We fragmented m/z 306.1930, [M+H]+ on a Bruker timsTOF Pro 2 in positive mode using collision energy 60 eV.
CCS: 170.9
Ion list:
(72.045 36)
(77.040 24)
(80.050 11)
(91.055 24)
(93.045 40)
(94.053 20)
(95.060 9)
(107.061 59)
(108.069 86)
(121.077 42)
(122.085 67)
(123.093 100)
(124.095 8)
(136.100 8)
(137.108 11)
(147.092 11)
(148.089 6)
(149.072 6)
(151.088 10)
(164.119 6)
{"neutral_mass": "305.1852", "precursor_ion": "C15H24N5O2+", "formula": "C15H23N5O2", "groups": "amide; urea; piperazine", "smiles": "CCc1cc(C(=O)N2CCN(C(=O)N(C)C)CC2)c(C)nn1"}
